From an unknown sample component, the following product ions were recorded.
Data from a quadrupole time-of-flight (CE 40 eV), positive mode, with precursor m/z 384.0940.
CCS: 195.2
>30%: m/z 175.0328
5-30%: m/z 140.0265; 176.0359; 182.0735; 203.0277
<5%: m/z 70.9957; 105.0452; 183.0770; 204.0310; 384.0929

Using [M+H]+, the arithmetic 384.0940 - 1.0073 gives 383.0867 Da for M.
Within 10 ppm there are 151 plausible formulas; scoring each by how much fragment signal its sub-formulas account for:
C18H17N5OS2 -1.9 ppm, 100%
C20H18ClN3OS +2.1 ppm, 100%
C13H17F3N3O5P +2.4 ppm, 100%
C20H18ClN3OS or C18H17N5OS2? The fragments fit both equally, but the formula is C20H18ClN3OS (+2.1 ppm, RDBE 13).
Taking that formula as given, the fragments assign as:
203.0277 C10H7N2OS+, loss of C10H12ClN
182.0735 C10H13ClN+, loss of C10H6N2OS
175.0328 C9H7N2S+, loss of C11H12ClNO
140.0265 C7H7ClN+, loss of C13H12N2OS
Annotation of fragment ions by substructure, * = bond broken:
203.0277 *C(=O)Cc1csc(-c2cccnc2)n1
182.0735 *N1CCCCc2cc(Cl)ccc21
175.0328 *Cc1csc(-c2cccnc2)n1
Result: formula C20H18ClN3OS, SMILES O=C(Cc1csc(-c2cccnc2)n1)N1CCCCc2cc(Cl)ccc21
